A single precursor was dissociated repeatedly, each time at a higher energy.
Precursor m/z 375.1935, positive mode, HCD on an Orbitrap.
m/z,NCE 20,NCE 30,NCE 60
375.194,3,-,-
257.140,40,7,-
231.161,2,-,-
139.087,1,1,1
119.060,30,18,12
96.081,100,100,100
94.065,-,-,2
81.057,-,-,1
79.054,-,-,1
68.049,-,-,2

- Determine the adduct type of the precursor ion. [M+H]+
- Major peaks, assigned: 257.140 C14H17N4O+; 119.060 C7H7N2+; 96.081 C6H10N+
- Neutral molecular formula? C21H22N6O
- Which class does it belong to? Benzene and substituted derivatives / N-phenylureas
- Name: Glasdegib
- Structure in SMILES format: CN1CCC(NC(=O)Nc2ccc(C#N)cc2)CC1c1nc2ccccc2[nH]1
